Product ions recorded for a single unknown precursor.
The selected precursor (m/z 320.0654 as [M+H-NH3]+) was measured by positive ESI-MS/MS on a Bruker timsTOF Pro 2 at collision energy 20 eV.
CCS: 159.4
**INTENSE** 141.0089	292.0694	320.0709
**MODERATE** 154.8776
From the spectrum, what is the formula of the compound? C14H16ClF3N2O2. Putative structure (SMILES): NC1CCC(C(F)(F)F)N(C(=O)COc2ccc(Cl)cc2)C1. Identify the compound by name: 1-[5-amino-2-(trifluoromethyl)piperidin-1-yl]-2-(4-chlorophenoxy)ethan-1-one.
